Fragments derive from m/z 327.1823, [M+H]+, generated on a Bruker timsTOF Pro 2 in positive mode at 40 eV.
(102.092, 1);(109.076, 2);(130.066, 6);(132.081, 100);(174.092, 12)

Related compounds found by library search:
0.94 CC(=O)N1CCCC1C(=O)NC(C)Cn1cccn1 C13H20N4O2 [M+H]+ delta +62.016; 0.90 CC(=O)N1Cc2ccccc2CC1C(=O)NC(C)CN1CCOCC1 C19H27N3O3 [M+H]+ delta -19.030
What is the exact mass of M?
326.1743
Candidate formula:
C18H22N4O2
MS2 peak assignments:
174.092 C11H12NO+, 132.081 C9H10N+, 130.066 C9H8N+
Double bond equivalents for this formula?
10
Give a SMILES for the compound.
CC(=O)N1Cc2ccccc2CC1C(=O)NCCCn1cccn1
